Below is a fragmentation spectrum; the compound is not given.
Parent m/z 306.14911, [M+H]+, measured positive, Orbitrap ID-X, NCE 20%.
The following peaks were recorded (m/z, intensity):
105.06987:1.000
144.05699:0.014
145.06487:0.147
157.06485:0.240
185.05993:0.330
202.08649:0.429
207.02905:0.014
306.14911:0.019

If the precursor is [M+H]+, then M = 306.14911 - 1.0073 = 305.1418 Da.
14 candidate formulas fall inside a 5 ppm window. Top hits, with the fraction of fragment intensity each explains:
C12H21ClFN5O -0.1 ppm, 82%
C20H19NO2 +0.8 ppm, 99%
C7H18F3N7O3 -1.6 ppm, 84%
C10H17F2N7O2 +2.1 ppm, 93%
C17H20FNO3 -2.9 ppm, 99%
Coverage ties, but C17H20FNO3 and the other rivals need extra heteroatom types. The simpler C20H19NO2 is right (+0.8 ppm; RDBE 12).
Candidate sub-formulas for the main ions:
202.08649 C12H12NO2+, loss of C8H8
185.05993 C12H9O2+, loss of C8H11N
157.06485 C11H9O+, loss of C9H11NO
145.06487 C10H9O+, loss of C10H11NO
105.06987 C8H9+, loss of C12H11NO2
Q: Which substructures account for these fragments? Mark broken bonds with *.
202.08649 *NC(=O)COc1cccc2ccccc12
185.05993 *C(=O)COc1cccc2ccccc12
157.06485 *COc1cccc2ccccc12
145.06487 *Oc1cccc2ccccc12
Final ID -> CC(NC(=O)COc1cccc2ccccc12)c1ccccc1 | C20H19NO2
